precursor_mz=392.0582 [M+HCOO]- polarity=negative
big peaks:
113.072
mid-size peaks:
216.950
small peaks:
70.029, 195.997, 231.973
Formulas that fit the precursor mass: C9H15F2N3O7S (+0.3 ppm), C14H16Cl2FN3O2 (-1.0 ppm), C12H21Cl2FNO3P (-5.8 ppm); 102 CHNOPSFCl formulas within 10 ppm. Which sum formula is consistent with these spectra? C14H16Cl2FN3O2. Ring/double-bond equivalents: 7. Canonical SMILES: CC(NC(=O)N1CCC(C(N)=O)C1)c1cc(F)c(Cl)cc1Cl. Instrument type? Bruker timsTOF Pro 2. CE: 40 eV. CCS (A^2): 186.0.
